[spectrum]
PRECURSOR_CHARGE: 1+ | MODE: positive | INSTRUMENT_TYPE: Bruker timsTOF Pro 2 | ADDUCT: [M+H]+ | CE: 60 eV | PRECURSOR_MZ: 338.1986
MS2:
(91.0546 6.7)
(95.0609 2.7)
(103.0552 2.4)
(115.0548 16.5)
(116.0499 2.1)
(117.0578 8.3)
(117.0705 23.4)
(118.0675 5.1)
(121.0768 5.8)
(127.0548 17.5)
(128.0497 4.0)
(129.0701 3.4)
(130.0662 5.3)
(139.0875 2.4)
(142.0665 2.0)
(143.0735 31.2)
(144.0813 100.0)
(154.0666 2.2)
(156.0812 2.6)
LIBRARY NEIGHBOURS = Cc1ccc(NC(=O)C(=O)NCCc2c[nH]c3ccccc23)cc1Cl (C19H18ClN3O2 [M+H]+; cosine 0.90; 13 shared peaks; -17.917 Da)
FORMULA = C19H23N5O
DIAGNOSTIC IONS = 130.0662 = indolylmethyl (quinolinium)
GROUPS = amide; tertiary amine; benzene ring; indole; pyrazole
SMILES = c1ccc2c(CCNC(=O)CN3CC(n4cc(C)cn4)C3)c[nH]c2c1
